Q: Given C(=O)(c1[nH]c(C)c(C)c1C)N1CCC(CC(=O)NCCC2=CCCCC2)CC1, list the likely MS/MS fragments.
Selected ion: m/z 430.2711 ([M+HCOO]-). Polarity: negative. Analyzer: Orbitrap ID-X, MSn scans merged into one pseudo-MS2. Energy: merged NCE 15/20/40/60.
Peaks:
41.998 45 CNO-
44.998 48
108.082 26 C7H10N-
133.077 10 C8H9N2-
141.103 48 C7H13N2O-
151.088 100 C8H11N2O-
249.197 48 C15H25N2O-
384.266 29 C23H34N3O2-
